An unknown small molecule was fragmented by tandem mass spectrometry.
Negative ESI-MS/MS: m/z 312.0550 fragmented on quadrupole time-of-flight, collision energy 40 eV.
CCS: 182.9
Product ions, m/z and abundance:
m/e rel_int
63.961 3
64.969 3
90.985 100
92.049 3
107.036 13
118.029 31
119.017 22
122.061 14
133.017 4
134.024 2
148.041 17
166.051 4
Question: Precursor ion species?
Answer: [M-H]-
Question: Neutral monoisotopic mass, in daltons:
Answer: 313.0620
Question: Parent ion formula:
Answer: C13H14NO6S-
Question: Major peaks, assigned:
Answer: 166.051 C8H8NO3-, 148.041 C8H6NO2-, 133.017 C7H3NO2-, 122.061 C7H8NO-, 119.017 C4H7O2S-, 118.029 C7H4NO-, 92.049 C6H6N-, 90.985 C2H3O2S-
Question: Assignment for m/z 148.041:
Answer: C8H6NO2-
Question: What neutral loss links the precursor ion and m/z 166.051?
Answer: C5H6O3S
Question: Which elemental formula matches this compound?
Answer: C13H15NO6S
Question: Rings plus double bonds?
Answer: 7
Question: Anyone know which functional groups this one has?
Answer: carboxylic acid; amide; methoxy; benzene ring
Question: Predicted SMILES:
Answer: COc1cc(NC(=O)C2CCCS2(=O)=O)ccc1C(=O)O
Question: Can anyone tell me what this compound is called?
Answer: 4-(1,1-dioxo-1lambda6-thiolane-2-amido)-2-methoxybenzoic acid
